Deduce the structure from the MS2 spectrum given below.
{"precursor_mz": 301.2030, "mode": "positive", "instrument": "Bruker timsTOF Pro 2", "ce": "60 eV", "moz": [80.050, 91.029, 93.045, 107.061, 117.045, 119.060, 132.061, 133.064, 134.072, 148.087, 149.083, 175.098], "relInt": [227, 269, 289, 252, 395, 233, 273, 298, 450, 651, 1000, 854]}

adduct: [M+H]+
neutral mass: 300.1950
fragments: 175.098 C9H11N4+, 149.083 C7H9N4+, 148.087 C8H10N3+, 134.072 C7H8N3+, 119.060 C7H7N2+, 117.045 C7H5N2+, 107.061 C6H7N2+, 80.050 C5H6N+
formula: C17H24N4O
smiles: N1(c2nnc(C)c(C)c2C#N)CCOC(C2CCCCC2)C1
